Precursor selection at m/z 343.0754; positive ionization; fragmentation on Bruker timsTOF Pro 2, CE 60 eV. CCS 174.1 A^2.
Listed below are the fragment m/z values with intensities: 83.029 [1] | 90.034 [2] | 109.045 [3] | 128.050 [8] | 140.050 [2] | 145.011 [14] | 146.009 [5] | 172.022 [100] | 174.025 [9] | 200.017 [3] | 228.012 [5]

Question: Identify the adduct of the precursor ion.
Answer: [M+H]+
Question: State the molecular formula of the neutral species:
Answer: C17H14N2O4S
Question: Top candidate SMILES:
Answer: C1(CNC(=O)c2ccc(-c3nc4ccccc4s3)o2)CCOC1=O
